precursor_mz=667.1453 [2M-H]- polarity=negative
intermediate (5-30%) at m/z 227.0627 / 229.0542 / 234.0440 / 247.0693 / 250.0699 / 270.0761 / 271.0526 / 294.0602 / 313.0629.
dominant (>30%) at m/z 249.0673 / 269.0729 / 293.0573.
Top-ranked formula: C16H12F2N2O4. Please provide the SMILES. CC(=O)Nc1cc(NC(=O)c2cccc(C(=O)O)c2)c(F)cc1F. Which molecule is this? 3-[(5-acetamido-2,4-difluorophenyl)carbamoyl]benzoic acid. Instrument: Bruker timsTOF Pro 2. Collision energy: 60 eV. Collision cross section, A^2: 247.6.
